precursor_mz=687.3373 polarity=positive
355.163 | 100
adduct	[2M+Na]+
formula	C18H24N2O4
fragments	355.163 C18H24N2NaO4+
rdbe	8
instrument	Bruker timsTOF Pro 2
collision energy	20 eV
ccs	267.7
